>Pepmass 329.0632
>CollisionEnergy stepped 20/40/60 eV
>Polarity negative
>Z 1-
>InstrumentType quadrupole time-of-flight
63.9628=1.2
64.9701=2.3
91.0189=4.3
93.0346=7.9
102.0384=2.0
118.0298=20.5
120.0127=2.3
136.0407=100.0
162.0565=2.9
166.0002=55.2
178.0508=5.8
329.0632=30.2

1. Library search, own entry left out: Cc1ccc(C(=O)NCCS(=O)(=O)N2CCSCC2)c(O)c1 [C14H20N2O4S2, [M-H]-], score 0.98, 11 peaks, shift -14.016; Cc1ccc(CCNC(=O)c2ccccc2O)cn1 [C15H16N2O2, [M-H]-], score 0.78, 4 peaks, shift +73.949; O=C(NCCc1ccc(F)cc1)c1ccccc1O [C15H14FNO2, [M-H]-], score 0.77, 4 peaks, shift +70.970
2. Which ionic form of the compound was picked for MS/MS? [M-H]-
3. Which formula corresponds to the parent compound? C13H18N2O4S2
4. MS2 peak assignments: 166.0002 C4H8NO2S2-; 136.0407 C7H6NO2-; 118.0298 C7H4NO-; 93.0346 C6H5O-; 91.0189 C6H3O-
5. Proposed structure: O=C(NCCS(=O)(=O)N1CCSCC1)c1ccccc1O
